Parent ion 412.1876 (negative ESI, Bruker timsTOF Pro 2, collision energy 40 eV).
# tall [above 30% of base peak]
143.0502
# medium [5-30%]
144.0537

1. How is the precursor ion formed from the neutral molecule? [M+HCOO]-
2. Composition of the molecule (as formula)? C21H25N3O3
3. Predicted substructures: amide, alcohol, benzene ring, pyrazole
4. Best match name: 1-tert-butyl-N-[2-hydroxy-3-(naphthalen-1-yloxy)propyl]-1H-pyrazole-4-carboxamide
5. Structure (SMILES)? CC(C)(C)n1cc(C(=O)NCC(O)COc2cccc3ccccc23)cn1
